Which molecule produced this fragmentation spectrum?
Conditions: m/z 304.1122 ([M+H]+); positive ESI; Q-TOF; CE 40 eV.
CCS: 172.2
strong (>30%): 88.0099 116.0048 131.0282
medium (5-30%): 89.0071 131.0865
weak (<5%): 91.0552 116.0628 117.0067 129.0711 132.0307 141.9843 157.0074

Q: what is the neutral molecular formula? C15H17N3O2S. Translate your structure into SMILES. COc1cnc(NC(=O)NC2CCc3ccccc3C2)s1.
